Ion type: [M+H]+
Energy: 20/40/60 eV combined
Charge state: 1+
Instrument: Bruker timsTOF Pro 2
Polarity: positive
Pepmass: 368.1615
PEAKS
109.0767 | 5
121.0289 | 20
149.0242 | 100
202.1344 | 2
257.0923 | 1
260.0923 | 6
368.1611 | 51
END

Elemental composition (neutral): C20H21N3O4. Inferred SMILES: Cc1ccnc(NC(=O)C2CCN(C(=O)c3ccc4c(c3)OCO4)CC2)c1.
